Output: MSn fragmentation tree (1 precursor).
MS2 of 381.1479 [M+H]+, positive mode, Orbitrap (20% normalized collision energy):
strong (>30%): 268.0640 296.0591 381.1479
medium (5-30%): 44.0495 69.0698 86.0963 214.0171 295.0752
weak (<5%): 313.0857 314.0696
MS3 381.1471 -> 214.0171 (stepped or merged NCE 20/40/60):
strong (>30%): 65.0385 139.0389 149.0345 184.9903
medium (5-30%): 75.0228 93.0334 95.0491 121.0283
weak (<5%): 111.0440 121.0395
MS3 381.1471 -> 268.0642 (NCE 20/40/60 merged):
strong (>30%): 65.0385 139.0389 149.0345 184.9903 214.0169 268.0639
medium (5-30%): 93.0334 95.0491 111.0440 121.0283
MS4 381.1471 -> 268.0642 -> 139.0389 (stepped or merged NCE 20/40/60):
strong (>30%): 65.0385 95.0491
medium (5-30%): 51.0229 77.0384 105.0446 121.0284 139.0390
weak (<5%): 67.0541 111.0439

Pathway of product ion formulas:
C18H25N2O5S+ -(C10H17NO)-> C8H8NO4S+
C18H25N2O5S+ -(C6H11NO)-> C12H14NO4S+
{"formula": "C18H24N2O5S", "smiles": "C=CCC(C)NC(=O)C1CCN(S(=O)(=O)c2ccc(C(=O)O)cc2)CC1"}
